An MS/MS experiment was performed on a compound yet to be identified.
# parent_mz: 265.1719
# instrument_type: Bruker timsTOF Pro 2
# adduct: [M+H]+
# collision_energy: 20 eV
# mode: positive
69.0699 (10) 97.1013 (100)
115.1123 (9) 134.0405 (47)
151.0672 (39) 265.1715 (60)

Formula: C15H21FN2O
What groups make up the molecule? alcohol, secondary amine, nitrile, benzene ring, aryl fluoride
Propose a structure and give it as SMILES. CC(C)(C)C(CCO)NCc1ccc(F)c(C#N)c1
